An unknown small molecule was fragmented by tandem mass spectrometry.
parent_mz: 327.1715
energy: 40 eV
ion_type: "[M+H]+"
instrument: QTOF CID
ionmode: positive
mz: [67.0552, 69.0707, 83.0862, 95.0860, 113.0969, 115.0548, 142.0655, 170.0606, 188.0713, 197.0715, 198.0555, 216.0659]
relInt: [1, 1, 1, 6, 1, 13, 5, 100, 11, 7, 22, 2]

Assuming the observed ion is [M+H]+, M is 327.1715 - 1.0073 = 326.1642 Da.
For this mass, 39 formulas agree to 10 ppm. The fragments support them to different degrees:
C10H24FN6O3P +3.3 ppm, 96%
C19H22N2O3 +3.6 ppm, 99%
C9H20F2N8O3 +4.8 ppm, 91%
C16H24ClFN4 -9.6 ppm, 75%
Fragment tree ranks C19H22N2O3 first (+3.6 ppm, RDBE 10).
Fragment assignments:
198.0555 C12H8NO2+, loss of C7H15NO
197.0715 C12H9N2O+, loss of C7H14O2
188.0713 C11H10NO2+, loss of C8H13NO
170.0606 C11H8NO+, loss of C8H15NO2
142.0655 C10H8N+, loss of C9H15NO3
95.0860 C7H11+, loss of C12H12N2O3
Substructure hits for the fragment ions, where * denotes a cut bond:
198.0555 *C(=O)c1ccc(Oc2ccccc2)cn1
170.0606 *c1ccc(Oc2ccccc2)cn1
Structure: C1(C(C)NC(=O)c2ccc(Oc3ccccc3)cn2)CCOCC1 (C19H22N2O3).
